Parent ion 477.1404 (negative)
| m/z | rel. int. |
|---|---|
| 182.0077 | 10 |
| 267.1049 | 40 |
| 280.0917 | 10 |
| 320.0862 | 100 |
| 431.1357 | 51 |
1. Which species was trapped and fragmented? [M+HCOO]-
2. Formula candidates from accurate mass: C18H29ClN4O2S2 (+0.4 ppm), C24H21FN4OS (+0.4 ppm), C16H25FN6O3S2 (+1.9 ppm), C16H25F4N2O5P (-3.5 ppm), C26H22ClFN2O (+4.0 ppm); 117 CHNOPSFCl formulas within 5 ppm
3. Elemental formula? C24H21FN4OS
4. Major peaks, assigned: 431.1357 C24H20FN4OS-, 320.0862 C18H14N3OS-, 182.0077 C8H5FNOS-
5. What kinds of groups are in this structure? amide; thioether; benzene ring; aryl fluoride
6. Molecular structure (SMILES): O=C(CSc1nnc(Cc2ccccc2)n1Cc1ccccc1)Nc1ccc(F)cc1
7. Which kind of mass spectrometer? Orbitrap ID-X
8. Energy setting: NCE 20%
